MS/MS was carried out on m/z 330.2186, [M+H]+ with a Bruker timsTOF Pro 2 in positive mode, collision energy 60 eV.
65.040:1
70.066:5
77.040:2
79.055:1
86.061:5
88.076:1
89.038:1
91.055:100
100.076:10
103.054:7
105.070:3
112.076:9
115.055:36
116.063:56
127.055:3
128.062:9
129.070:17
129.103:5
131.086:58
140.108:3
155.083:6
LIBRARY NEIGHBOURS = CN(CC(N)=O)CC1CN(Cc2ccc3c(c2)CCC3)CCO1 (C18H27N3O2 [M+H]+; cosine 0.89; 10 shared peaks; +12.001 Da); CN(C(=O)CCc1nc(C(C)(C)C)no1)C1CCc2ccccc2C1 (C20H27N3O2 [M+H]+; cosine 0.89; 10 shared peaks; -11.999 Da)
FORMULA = C19H27N3O2
PRECURSOR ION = C19H28N3O2+
GROUPS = tertiary amine, urea, benzene ring, morpholine, pyrrolidine
SMILES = O=C(NCc1ccc(C2CC2)cc1)N1CCC(N2CCOCC2)C1
